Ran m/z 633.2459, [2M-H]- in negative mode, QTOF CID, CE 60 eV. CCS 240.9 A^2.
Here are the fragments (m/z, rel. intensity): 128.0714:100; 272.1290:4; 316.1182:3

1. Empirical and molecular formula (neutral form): C17H19NO5
2. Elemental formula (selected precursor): C34H37N2O10-
3. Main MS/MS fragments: 316.1182 C17H18NO5-, 272.1290 C16H18NO3-, 128.0714 C6H10NO2-
4. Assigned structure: COc1ccc2c(CC(=O)N3CCCCC3C(=O)O)coc2c1
